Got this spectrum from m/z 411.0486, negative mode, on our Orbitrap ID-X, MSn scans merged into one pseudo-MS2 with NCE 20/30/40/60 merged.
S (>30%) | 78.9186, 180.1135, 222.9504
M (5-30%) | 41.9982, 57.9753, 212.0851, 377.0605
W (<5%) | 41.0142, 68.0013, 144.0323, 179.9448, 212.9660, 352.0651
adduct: [M-H]-
formula: C16H21BrN4O2S
precursor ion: C16H20BrN4O2S-
fragments: 212.0851 C9H14N3OS-, 78.9186 Br-, 57.9753 CNS-
groups: amide; tertiary amine; benzene ring; piperidine; aryl bromide
smiles: C(CN1CCCCC1)C(=O)NNC(=S)NC(=O)c1ccc(Br)cc1
